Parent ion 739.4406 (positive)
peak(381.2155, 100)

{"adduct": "[2M+Na]+", "formula": "C21H30N2O3", "instrument": "Bruker timsTOF Pro 2", "collision_energy": "stepped 20/40/60 eV", "ccs": "282.4"}
